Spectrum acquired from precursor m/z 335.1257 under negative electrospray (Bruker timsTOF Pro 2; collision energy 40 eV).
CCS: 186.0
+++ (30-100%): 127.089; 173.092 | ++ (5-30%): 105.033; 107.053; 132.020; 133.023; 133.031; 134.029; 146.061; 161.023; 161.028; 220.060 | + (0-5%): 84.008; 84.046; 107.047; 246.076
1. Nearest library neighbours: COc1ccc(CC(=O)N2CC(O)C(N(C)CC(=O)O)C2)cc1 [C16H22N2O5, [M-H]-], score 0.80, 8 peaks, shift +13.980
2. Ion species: [M-H]-
3. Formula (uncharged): C16H20N2O6
4. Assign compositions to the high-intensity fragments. 173.092 C7H13N2O3-, 161.023 C9H5O3-, 127.089 C6H11N2O-
5. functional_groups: carboxylic acid, amide, alcohol, tertiary amine, benzene ring, pyrrolidine
6. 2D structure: N(C)(CC(=O)O)C1CN(C(=O)Cc2ccc3c(c2)OCO3)CC1O
